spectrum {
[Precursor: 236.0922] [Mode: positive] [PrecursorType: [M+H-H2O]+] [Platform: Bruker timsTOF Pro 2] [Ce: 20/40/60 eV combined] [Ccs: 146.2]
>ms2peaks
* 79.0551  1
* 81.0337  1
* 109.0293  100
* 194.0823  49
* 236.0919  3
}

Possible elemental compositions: C12H15NO5 (+1.8 ppm), C7H16ClN5O3 (+5.2 ppm), C10H12FN5O2 (-8.0 ppm), C11H16N3O2P (-10.0 ppm); 11 CHNOPSFCl formulas within 10 ppm. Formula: C12H15NO5. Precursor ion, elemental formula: C12H14NO4+. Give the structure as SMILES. Cc1ccoc1C(=O)N1CCOCC1CC(=O)O.
